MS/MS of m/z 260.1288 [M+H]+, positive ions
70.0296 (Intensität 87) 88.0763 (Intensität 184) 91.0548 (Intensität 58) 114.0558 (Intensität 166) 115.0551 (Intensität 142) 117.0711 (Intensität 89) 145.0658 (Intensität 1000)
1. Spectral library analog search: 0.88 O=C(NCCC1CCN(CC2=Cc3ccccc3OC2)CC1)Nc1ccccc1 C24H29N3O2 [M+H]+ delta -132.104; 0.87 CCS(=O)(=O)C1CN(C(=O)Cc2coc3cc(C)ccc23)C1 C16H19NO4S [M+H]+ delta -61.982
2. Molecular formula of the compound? C15H17NO3
3. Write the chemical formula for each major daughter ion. 145.0658 C10H9O+; 117.0711 C9H9+; 115.0551 C9H7+; 114.0558 C5H8NO2+; 91.0548 C7H7+; 88.0763 C4H10NO+; 70.0296 C3H4NO+
4. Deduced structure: Cc1ccc2c(CC(=O)N3CCOCC3)coc2c1
5. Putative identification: 2-(6-methyl-1-benzofuran-3-yl)-1-(morpholin-4-yl)ethan-1-one
6. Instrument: Bruker timsTOF Pro 2
7. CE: 40 eV
8. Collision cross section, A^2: 159.5
